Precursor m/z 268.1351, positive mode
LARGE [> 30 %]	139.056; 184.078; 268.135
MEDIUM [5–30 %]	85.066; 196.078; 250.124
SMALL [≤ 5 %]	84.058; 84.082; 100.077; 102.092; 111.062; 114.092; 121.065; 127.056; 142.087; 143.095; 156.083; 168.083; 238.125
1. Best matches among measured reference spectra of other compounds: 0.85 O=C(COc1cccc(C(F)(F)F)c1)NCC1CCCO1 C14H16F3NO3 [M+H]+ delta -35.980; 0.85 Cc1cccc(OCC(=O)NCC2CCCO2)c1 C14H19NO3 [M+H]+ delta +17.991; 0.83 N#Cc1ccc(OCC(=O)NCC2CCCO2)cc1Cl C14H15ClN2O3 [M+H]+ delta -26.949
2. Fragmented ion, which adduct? [M+H]+
3. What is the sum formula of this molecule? C14H18FNO3
4. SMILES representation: Cc1ccc(F)c(OCC(=O)NCC2CCCO2)c1
5. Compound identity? 2-(2-fluoro-5-methylphenoxy)-N-[(oxolan-2-yl)methyl]acetamide
6. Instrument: Bruker timsTOF Pro 2
7. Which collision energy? 20 eV
8. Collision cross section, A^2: 161.6
